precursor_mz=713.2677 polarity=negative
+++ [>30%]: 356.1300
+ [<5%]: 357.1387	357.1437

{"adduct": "[2M-H]-", "neutral_mass": "357.1376", "formula": "C20H20FNO4", "rdbe": "11", "instrument": "Bruker timsTOF Pro 2", "collision_energy": "20 eV", "ccs": "259.9"}
